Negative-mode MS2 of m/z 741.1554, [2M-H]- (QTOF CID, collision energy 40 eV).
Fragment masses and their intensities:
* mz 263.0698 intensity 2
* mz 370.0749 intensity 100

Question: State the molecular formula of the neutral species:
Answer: C14H18ClN5O3S
